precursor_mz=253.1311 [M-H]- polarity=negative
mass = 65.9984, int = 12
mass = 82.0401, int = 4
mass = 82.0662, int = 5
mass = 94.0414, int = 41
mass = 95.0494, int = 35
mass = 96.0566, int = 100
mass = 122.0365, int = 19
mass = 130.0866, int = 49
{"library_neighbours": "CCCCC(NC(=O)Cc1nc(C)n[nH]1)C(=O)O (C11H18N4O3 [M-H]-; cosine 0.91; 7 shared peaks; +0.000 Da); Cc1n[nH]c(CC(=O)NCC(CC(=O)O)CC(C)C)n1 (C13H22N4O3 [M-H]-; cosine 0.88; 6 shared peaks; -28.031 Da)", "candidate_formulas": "C11H18N4O3 (+1.9 ppm), C8H19FN4O4 (-2.6 ppm), C10H23ClN2O3 (-5.3 ppm); 10 CHNOPSFCl formulas within 10 ppm", "formula": "C11H18N4O3", "fragments": "130.0866 C6H12NO2-; 122.0365 C5H4N3O-; 96.0566 C4H6N3-; 95.0494 C6H7O-; 94.0414 C4H4N3-; 82.0662 C5H8N-; 82.0401 C3H4N3-; 65.9984 C3NO-", "smiles": "Cc1n[nH]c(CC(=O)NC(CC(C)C)C(=O)O)n1", "instrument": "Bruker timsTOF Pro 2", "collision_energy": "60 eV", "ccs": "161.1"}
